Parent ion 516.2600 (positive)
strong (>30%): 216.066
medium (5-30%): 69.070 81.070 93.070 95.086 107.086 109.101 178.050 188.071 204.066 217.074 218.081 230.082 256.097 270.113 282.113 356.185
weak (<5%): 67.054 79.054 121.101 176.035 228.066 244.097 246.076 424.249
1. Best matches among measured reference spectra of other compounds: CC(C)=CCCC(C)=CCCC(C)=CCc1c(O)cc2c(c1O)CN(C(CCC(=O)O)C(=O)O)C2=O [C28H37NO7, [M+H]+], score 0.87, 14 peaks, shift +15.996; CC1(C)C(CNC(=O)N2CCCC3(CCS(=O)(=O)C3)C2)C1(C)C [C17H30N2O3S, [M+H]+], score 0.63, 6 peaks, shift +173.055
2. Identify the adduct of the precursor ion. [M+H]+
3. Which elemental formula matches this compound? C28H37NO8
4. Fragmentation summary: 218.081 C12H12NO3+, 216.066 C12H10NO3+, 188.071 C11H10NO2+, 178.050 C9H8NO3+, 107.086 C8H11+, 95.086 C7H11+, 81.070 C6H9+, 69.070 C5H9+
5. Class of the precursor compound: Organic acids and derivatives > Carboxylic acids and derivatives > Amino acids, peptides, and analogues
6. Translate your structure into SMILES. CC(C)=CCCC(C)=CCCC1(C)Oc2c(c(O)cc3c2CN(C(CCC(=O)O)C(=O)O)C3=O)CC1O
7. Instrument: Orbitrap ID-X
8. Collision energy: NCE 60%
